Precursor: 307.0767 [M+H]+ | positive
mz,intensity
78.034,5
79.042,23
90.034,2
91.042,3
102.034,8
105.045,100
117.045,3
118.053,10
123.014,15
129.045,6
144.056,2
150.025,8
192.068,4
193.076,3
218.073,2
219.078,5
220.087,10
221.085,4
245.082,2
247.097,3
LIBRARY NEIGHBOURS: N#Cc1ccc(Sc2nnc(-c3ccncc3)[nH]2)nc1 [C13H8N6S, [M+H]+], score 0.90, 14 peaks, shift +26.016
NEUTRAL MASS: 306.0688
FORMULA: C15H10N6S
PRECURSOR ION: C15H11N6S+
SMILES: c1ccc2nc(Sc3nnc(-c4ccncc4)[nH]3)cnc2c1
NAME: 2-{[5-(pyridin-4-yl)-4H-1,2,4-triazol-3-yl]sulfanyl}quinoxaline
INSTRUMENT: Bruker timsTOF Pro 2
COLLISION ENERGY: 60 eV
CCS: 174.7
